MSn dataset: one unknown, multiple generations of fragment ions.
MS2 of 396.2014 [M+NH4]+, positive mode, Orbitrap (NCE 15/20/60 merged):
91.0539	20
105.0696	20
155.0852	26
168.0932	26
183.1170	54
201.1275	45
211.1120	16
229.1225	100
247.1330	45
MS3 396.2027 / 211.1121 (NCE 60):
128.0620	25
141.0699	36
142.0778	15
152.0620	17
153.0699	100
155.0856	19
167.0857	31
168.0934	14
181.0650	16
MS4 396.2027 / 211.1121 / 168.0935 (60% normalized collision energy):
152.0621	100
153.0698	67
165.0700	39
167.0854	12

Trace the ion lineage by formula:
C20H30NO7+, minus C5H15NO6 gives C15H15O+, minus C2H3O gives C13H12+
- Based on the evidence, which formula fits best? C20H26O7
- Which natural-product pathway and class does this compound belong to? Terpenoids > Sesquiterpenoids
- Any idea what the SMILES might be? C1CC=C(C)CC(OC(=O)C(=C)C(O)CO)C2C(=C)C(=O)OC2C=C1CO
- Title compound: cnicin
- Taxa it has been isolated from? Centaurea maculosa, Centaurea affinis, among others
